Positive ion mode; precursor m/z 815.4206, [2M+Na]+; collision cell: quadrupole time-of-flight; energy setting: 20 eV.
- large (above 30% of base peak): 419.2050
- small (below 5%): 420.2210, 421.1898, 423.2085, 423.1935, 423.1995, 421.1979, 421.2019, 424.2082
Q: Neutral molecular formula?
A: C22H28N4O3
Q: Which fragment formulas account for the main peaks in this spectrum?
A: 419.2050 C22H28N4NaO3+
Q: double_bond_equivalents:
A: 11
